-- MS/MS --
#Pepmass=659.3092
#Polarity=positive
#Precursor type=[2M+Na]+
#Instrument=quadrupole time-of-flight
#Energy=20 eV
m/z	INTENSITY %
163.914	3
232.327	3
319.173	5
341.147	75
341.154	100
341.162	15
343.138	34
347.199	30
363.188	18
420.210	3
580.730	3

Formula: C17H23ClN4
Rdbe: 8
